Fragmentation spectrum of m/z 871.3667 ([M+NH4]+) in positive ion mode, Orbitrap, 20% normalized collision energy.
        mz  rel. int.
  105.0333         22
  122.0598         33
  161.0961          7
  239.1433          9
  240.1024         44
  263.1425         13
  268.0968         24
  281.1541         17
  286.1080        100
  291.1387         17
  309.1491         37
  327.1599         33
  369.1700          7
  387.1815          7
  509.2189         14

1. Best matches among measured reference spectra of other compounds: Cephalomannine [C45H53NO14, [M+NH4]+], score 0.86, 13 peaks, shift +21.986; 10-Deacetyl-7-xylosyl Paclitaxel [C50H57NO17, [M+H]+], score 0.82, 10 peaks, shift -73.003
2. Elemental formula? C47H51NO14
3. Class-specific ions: 105.0333 = benzoyl
4. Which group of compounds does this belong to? Diterpenoids
5. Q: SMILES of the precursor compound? CC(=O)OC1C(=O)C2(C)C(O)CC3OCC3(OC(C)=O)C2C(OC(=O)c2ccccc2)C2(O)CC(OC(=O)C(O)C(NC(=O)c3ccccc3)c3ccccc3)C(C)=C1C2(C)C
6. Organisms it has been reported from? Taxus cuspidata, Taxus baccata, Taxus brevifolia and others
